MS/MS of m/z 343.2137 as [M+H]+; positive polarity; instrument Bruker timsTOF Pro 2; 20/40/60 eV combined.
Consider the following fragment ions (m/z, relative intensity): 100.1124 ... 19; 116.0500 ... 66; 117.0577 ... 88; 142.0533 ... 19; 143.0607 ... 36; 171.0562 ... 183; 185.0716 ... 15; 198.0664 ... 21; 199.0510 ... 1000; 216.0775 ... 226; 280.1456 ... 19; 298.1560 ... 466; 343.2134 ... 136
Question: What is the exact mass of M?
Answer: 342.2056
Question: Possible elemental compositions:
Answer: C13H32Cl2N6 (-0.4 ppm), C19H26N4O2 (+2.5 ppm), C9H27FN10OS (-2.9 ppm); 33 CHNOPSFCl formulas within 10 ppm
Question: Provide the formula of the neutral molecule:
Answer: C19H26N4O2
Question: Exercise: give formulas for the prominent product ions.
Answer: 298.1560 C17H20N3O2+, 216.0775 C11H10N3O2+, 199.0510 C11H7N2O2+, 171.0562 C10H7N2O+, 143.0607 C9H7N2+
Question: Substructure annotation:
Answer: amide, tertiary amine, pyridine
Question: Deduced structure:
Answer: CCC(CC)(CNC(=O)c1ccc(-c2ccncc2)[nH]c1=O)N(C)C
